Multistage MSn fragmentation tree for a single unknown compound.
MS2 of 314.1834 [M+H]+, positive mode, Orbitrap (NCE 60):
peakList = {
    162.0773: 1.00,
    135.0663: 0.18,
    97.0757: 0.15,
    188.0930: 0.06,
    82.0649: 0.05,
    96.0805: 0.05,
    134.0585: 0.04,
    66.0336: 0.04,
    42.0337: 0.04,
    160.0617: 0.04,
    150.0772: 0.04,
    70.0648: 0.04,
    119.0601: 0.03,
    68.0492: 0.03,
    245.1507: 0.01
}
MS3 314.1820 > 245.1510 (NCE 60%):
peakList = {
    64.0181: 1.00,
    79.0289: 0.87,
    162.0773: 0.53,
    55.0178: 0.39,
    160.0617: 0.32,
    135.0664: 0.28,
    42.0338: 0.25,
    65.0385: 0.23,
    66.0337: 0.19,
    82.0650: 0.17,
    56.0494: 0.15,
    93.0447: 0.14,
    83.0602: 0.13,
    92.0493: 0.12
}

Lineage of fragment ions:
C14H20N9+ -(C2H3N3)-> C12H17N6+
Q: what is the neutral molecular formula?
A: C14H19N9
Q: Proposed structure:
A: Cc1nnc2ccc(N3CC(N(C)CCn4ccnn4)C3)nn12
